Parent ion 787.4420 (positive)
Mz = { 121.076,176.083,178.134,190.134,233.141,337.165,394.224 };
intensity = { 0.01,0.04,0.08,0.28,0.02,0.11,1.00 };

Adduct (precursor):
[2M+H]+
Which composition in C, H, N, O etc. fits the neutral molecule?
C22H27N5O2
Annotate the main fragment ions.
394.224 C22H28N5O2+; 337.165 C19H21N4O2+; 190.134 C11H16N3+; 178.134 C10H16N3+; 176.083 C9H10N3O+
Does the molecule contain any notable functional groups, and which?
tertiary amine, urea, benzene ring, pyridine, piperazine, furan
Structure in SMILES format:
CC(NC(=O)NCc1ccc(N2CCN(C)CC2)nc1)c1cc2ccccc2o1
MS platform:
Bruker timsTOF Pro 2
Which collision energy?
stepped 20/40/60 eV
Collision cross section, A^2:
271.1
